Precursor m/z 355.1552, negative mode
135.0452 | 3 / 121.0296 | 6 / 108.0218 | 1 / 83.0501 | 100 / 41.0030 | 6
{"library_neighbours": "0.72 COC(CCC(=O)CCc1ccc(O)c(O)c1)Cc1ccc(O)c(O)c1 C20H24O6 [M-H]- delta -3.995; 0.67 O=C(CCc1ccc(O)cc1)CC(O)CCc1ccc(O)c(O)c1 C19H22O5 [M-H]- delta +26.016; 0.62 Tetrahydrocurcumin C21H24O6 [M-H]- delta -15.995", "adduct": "[M-H]-", "neutral_mass": "356.1624", "candidate_formulas": "C21H24O5 (+0.3 ppm), C14H27ClF2N4S (+3.3 ppm), C11H25FN6O4S (-4.8 ppm); 30 CHNOPSFCl formulas within 5 ppm", "formula": "C21H24O5", "class": "Diarylheptanoids", "np_class": "Shikimates and Phenylpropanoids; Diarylheptanoids", "smiles": "COc1cc(CCC=CC(=O)CCc2ccc(O)c(OC)c2)ccc1O", "name": "Gingerenone A", "instrument": "Orbitrap ID-X", "collision_energy": "NCE 60%"}
